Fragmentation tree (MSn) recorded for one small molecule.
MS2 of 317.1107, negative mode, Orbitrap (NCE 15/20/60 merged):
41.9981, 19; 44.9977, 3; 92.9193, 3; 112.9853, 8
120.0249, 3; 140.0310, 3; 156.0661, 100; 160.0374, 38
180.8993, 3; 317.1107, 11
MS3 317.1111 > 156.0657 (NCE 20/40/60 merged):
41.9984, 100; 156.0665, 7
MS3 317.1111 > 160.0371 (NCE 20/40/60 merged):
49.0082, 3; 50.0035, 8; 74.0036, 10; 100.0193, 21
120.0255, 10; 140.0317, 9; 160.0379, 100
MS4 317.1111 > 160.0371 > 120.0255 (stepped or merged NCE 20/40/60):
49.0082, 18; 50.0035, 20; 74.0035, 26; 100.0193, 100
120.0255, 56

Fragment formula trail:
C14H16F3N2O3- -(C7H6F3N)-> C7H10NO3-
C14H16F3N2O3- -(C7H11NO3)-> C7H5F3N- -(F2H2)-> C7H3FN-
Question: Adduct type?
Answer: [M-H]-
Question: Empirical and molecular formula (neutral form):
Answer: C14H17F3N2O3
Question: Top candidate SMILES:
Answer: O=C(NCC1(O)CCOCC1)Nc1ccccc1C(F)(F)F
